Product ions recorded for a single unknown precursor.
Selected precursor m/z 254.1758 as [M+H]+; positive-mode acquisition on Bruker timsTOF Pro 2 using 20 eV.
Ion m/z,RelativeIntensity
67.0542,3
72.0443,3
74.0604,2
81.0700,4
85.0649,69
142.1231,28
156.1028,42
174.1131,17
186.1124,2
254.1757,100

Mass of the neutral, [M+H]+ basis: 254.1758 - 1.0073 = 253.1685 Da
Filtering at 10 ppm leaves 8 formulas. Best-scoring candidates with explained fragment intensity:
C7H23N7OS +0.2 ppm, 69%
C14H23NO3 +2.9 ppm, 100%
C8H24N5O2P +7.0 ppm, 62%
m/z 174.1131 -> C8H16NO3+ (from C14H23NO3); no match within C7H23N7OS.
C14H23NO3 was retained as the molecular formula: +2.9 ppm, RDBE 4, best fragment agreement.
With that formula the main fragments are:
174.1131 C8H16NO3+, loss of C6H8
156.1028 C8H14NO2+, loss of C6H10O
142.1231 C8H16NO+, loss of C6H8O2
85.0649 C5H9O+, loss of C9H15NO2
81.0700 C6H9+, loss of C8H15NO3
Each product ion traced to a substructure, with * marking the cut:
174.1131 *OCCN(*)C(=O)C1CCCCO1
156.1028 *CCN(*)C(=O)C1CCCCO1
142.1231 *N1CCOCC1C1CCC1
85.0649 *C1CCCCO1
What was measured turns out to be O=C(C1CCCCO1)N1CCOCC1C1CCC1, i.e. C14H23NO3.
